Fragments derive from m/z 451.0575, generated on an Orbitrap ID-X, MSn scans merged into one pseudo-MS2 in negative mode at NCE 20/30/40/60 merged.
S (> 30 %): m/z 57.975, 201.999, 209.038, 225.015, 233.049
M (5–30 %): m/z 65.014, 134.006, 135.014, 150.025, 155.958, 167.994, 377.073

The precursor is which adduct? [M-H]-
Monoisotopic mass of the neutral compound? 452.0647
What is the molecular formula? C18H20N4O4S3
How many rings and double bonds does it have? 11
What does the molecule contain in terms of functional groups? ester, amide, thioether, thiophene, thiazole, pyrimidine
Suggested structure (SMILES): O=C(CSc1nc2sc(C)c(C)c2c(=O)n1C)Nc1nc(CC(=O)OCC)cs1
